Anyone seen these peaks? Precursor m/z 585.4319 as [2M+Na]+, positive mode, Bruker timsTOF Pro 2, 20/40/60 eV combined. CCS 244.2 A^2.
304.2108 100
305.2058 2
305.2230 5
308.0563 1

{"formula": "C14H27N5O"}
